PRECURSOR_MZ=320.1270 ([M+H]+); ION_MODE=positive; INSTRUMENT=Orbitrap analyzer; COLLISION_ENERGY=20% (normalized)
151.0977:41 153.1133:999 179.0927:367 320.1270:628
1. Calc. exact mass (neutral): 319.1200
2. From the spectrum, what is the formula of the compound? C15H18ClN5O
3. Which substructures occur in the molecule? urea, benzene ring, pyrimidine, aryl chloride
4. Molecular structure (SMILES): Cc1ccc(NC(=O)NCc2ccnc(N(C)C)n2)cc1Cl
